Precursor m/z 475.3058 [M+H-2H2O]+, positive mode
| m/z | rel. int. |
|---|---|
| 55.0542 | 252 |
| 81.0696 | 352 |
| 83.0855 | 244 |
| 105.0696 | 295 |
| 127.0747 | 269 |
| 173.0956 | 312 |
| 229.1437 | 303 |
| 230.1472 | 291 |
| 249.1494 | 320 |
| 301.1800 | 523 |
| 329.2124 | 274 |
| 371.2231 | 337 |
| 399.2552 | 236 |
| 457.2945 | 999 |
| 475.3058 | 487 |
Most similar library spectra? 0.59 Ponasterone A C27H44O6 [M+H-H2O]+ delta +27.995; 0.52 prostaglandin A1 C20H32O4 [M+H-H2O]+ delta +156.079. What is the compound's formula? C28H46O8. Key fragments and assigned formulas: 457.2945 C28H41O5+; 371.2231 C23H31O4+; 301.1800 C19H25O3+; 249.1494 C15H21O3+; 81.0696 C6H9+. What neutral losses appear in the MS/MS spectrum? H2O (water) to 457.2945. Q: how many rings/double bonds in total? 6. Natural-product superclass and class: Terpenoids / Steroids / Ecdysteroids. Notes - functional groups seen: ketone, alcohol, steroid-type tetracycle. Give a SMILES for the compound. CC(CC(O)C(C)(O)C1CCC2(O)C3=CC(=O)C4CC(O)C(O)CC4(C)C3CCC12C)C(C)(O)CO. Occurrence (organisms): Chenopodium quinoa. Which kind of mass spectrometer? Orbitrap ID-X. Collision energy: NCE 20/30/60 merged.
